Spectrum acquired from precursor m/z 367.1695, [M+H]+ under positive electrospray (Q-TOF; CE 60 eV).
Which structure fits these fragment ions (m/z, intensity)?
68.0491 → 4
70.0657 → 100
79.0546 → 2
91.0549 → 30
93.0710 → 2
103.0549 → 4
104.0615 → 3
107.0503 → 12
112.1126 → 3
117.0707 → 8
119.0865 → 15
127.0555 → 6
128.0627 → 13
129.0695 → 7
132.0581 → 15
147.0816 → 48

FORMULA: C18H26N2O4S
SMILES: CCCS(=O)(=O)N1CCCC1C(=O)NCCc1ccc2c(c1)CCO2
